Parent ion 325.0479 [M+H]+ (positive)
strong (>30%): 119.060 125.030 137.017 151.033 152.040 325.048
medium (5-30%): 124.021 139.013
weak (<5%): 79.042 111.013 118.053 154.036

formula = C14H13FN2O2S2
smiles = Cc1ccc(S(=O)(=O)N2CCSc3ccncc32)cc1F
name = 4-(3-fluoro-4-methylbenzenesulfonyl)-2H,3H,4H-pyrido[4,3-b][1,4]thiazine
instrument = Bruker timsTOF Pro 2
collision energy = stepped 20/40/60 eV
ccs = 167.4
